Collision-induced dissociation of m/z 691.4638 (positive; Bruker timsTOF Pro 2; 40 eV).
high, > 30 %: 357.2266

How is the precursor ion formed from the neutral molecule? [2M+Na]+. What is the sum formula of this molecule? C18H30N4O2. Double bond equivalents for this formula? 6.
